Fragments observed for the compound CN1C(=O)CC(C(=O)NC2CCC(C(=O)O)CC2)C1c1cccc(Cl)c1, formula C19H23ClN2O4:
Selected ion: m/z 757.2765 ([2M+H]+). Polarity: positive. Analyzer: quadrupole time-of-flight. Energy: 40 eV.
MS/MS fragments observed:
126.0934	71
154.0414	235	C8H9ClN+
180.1048	83
379.1416	999	C19H24ClN2O4+
CCS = 277.5
